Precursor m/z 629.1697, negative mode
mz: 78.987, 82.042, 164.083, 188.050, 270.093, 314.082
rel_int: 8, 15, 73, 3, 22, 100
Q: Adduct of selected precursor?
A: [2M-H]-
Q: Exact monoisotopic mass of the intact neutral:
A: 315.0889
Q: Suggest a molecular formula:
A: C12H17N3O5S
Q: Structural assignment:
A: CS(=O)(=O)CCn1ccc(NC(=O)C2(C(=O)O)CCC2)n1
Q: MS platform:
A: Bruker timsTOF Pro 2
Q: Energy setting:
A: 20/40/60 eV combined
Q: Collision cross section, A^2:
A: 231.8
